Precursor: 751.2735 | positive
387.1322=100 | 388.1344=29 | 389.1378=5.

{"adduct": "[2M+Na]+", "formula": "C21H20N2O4", "instrument": "Bruker timsTOF Pro 2", "collision_energy": "stepped 20/40/60 eV", "ccs": "265.9"}
